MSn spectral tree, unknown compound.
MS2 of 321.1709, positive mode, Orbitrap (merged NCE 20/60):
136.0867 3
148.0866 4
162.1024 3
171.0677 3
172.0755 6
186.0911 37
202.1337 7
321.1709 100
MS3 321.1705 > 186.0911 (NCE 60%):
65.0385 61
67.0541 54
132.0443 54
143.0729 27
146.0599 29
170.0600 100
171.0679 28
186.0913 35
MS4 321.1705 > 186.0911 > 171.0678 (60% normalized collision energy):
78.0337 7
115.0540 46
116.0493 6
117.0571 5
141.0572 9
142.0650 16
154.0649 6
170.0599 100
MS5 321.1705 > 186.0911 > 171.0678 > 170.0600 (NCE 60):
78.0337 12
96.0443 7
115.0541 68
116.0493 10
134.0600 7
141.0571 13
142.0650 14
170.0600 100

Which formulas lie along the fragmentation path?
C19H21N4O+ -(C7H9N3)-> C12H12NO+ -(CH3)-> C11H9NO+ -(H)-> C11H8NO+
{"adduct": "[M+H]+", "formula": "C19H20N4O", "smiles": "c1ccc2nc(C3CCCN(c4ccnc(C5CC5)n4)C3)oc2c1", "name": "2-[1-(2-Cyclopropylpyrimidin-4-yl)piperidin-3-yl]-1,3-benzoxazole"}
